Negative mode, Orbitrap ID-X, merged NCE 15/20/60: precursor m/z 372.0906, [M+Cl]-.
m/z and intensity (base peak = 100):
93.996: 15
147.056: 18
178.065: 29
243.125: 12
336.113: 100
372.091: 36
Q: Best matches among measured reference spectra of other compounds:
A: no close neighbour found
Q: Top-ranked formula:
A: C14H19N5O3S
Q: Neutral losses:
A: ClH (hydrogen chloride) to 336.113
Q: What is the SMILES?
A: CNS(=O)(=O)N1CCN(C(=O)Cc2c[nH]c3ncccc23)CC1
